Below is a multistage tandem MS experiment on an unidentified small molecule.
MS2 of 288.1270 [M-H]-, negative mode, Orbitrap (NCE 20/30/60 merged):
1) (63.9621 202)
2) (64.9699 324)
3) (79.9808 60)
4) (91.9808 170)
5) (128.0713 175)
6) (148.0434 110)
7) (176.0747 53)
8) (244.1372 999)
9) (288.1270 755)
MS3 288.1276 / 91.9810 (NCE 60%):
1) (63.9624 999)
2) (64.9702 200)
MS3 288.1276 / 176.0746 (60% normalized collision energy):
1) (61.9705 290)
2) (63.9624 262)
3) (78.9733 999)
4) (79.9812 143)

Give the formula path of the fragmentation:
C13H22NO4S-, minus C12H20O2 gives CH2NO2S-
C13H22NO4S-, minus C6H8O2 gives C7H14NO2S-
Elemental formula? C13H23NO4S
Name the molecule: rac-(3R,4R)-1-cyclohexylmethanesulfonyl-4-methylpyrrolidine-3-carboxylic acid
Please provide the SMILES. CC1CN(S(=O)(=O)CC2CCCCC2)CC1C(=O)O
